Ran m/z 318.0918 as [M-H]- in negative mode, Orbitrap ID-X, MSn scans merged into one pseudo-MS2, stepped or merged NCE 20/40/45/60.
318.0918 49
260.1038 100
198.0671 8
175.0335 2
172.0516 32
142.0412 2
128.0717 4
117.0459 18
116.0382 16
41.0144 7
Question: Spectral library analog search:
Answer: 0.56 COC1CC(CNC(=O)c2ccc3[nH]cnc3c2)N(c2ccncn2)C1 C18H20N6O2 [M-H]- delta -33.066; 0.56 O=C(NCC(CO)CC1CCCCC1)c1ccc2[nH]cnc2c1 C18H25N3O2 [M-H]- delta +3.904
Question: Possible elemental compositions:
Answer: C15H17N3O3S (0.0 ppm), C9H16F3N3O6 (-0.1 ppm), C12H21ClF3NOS (+2.0 ppm), C12H15F2N3O5 (+3.4 ppm); 29 CHNOPSFCl formulas within 5 ppm
Question: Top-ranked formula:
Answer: C15H17N3O3S
Question: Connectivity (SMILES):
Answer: c1ccc(C(=O)NCC2COCCO2)cc1Nc1nccs1
